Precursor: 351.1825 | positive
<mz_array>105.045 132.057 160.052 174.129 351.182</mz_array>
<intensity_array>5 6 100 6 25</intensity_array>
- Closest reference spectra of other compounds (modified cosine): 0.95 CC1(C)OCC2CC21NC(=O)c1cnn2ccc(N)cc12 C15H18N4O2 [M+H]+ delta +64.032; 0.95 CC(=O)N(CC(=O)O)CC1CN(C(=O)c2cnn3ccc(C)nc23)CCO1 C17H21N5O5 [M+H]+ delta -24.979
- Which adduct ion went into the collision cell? [M+H]+
- Possible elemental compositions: C14H28Cl2N6 (-0.1 ppm), C20H22N4O2 (+2.7 ppm), C15H20F2N8 (-7.6 ppm); 44 CHNOPSFCl formulas within 10 ppm
- Empirical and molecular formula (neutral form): C20H22N4O2
- Which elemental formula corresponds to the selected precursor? C20H23N4O2+
- Note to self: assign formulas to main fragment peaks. 174.129 C12H16N+; 160.052 C8H6N3O+; 132.057 C7H6N3+
- Assigned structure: n1cc(C(=O)N2CCC(c3ccccc3)C(CO)C2)c2nc(C)ccn12
- Instrument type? Bruker timsTOF Pro 2
- Which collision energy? stepped 20/40/60 eV
- Collision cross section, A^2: 183.6
